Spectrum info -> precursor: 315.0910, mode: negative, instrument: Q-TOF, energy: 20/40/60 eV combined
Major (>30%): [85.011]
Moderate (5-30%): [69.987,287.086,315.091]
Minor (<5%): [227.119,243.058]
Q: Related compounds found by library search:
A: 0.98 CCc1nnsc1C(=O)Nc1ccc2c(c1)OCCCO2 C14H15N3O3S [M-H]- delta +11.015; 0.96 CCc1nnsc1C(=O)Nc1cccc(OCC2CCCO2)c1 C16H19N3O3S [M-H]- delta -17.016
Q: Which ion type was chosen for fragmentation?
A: [M-H]-
Q: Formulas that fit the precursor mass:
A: C15H16N4O2S (-3.5 ppm), C18H20OS2 (+8.6 ppm), C14H21ClN2O2S (-9.3 ppm); 61 CHNOPSFCl formulas within 10 ppm
Q: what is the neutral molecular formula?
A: C15H16N4O2S
Q: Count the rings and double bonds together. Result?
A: 10
Q: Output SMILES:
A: CCc1nnsc1C(=O)Nc1ccc(N2CCCC2=O)cc1
